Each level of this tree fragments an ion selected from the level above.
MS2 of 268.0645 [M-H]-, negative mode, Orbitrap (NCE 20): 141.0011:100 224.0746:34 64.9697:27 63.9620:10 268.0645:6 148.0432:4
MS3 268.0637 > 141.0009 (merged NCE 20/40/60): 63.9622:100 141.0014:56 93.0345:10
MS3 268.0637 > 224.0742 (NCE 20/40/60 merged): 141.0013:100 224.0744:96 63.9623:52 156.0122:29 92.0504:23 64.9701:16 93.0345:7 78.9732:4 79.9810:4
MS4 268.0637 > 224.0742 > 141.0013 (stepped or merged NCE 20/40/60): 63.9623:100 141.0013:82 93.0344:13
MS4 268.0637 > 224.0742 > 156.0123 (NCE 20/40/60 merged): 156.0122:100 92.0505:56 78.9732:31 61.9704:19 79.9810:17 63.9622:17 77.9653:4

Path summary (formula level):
C12H14NO4S- -(C6H9NO2)-> C6H5O2S-
C12H14NO4S- -(CO2)-> C11H14NO2S- -(C5H9N)-> C6H5O2S-
C12H14NO4S- -(CO2)-> C11H14NO2S- -(C5H8)-> C6H6NO2S-
Formula	C12H15NO4S
Smiles	O=C(O)c1ccccc1S(=O)(=O)N1CCCCC1
Name	2-(piperidin-1-ylsulfonyl)benzoic acid
